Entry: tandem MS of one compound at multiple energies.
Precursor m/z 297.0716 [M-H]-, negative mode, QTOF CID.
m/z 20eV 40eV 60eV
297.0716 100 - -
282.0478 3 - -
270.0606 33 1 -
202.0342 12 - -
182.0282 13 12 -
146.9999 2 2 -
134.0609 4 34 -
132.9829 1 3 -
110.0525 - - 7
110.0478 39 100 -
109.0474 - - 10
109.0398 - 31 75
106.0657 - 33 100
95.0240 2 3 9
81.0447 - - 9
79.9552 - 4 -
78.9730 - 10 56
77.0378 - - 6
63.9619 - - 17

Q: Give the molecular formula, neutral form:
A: C13H15FN2O3S
Q: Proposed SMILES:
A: Cc1ccc(CS(=O)(=O)Nc2onc(C)c2C)c(F)c1
